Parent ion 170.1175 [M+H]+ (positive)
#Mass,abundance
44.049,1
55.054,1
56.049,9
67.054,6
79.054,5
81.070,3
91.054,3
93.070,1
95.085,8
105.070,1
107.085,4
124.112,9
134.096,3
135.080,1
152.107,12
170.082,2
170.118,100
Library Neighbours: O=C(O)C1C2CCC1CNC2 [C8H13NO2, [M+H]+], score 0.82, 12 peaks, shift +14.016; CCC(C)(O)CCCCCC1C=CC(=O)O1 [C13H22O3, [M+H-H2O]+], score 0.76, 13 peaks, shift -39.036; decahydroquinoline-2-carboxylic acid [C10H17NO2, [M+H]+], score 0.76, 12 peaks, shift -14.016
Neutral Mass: 169.1103
Formula: C9H15NO2
Precursor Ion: C9H16NO2+
Fragments: 152.107 C9H14NO+, 124.112 C8H14N+, 95.085 C7H11+, 67.054 C5H7+, 56.049 C3H6N+
Smiles: O=C(O)C1C2CCCC1CNC2
Name: 3-azabicyclo[3.3.1]nonane-9-carboxylic acid
Instrument: Orbitrap ID-X
Collision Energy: NCE 20/45/60 merged
